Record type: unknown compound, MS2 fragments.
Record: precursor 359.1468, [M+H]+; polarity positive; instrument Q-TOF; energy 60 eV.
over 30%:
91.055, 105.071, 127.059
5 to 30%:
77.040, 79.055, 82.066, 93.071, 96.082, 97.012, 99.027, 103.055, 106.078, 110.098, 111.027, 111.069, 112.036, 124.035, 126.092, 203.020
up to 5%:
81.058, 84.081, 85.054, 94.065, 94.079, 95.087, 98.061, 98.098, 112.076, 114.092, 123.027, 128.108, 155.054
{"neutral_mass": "358.1385", "precursor_ion": "C16H27N2O3S2+", "fragments": "127.059 C7H11S+; 126.092 C7H12NO+; 106.078 C8H10+; 105.071 C8H9+; 93.071 C7H9+; 91.055 C7H7+; 79.055 C6H7+; 77.040 C6H5+", "formula": "C16H26N2O3S2", "rdbe": "5", "groups": "tertiary amine; sulfonamide; morpholine; thiophene", "smiles": "S(=O)(=O)(NCC1CN(C2CC2)CCO1)c1ccc(C(C)(C)C)s1"}
